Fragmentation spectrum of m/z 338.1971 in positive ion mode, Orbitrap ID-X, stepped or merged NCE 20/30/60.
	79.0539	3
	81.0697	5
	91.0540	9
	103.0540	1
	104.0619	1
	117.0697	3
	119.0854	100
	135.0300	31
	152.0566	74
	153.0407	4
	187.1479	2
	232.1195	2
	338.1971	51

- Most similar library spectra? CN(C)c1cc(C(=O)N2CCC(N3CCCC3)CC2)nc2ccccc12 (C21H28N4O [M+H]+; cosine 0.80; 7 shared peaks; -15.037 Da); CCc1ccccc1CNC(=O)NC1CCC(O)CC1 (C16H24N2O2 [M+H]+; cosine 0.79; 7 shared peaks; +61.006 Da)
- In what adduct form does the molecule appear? [M+H]+
- Formula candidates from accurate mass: C11H27N7O3S (+0.6 ppm), C19H23N5O (-1.3 ppm), C18H27NO5 (+2.7 ppm), C16H32FNOS2 (-3.3 ppm); 11 CHNOPSFCl formulas within 5 ppm
- Formula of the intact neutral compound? C19H23N5O
- Give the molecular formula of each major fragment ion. 152.0566 C5H6N5O+; 135.0300 C5H3N4O+; 119.0854 C9H11+; 91.0540 C7H7+; 81.0697 C6H9+
- What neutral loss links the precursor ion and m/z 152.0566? C14H18
- Resolved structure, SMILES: Cc1ccc(C2(CNc3nc4[nH]ncc4c(=O)[nH]3)CCCC2)c(C)c1
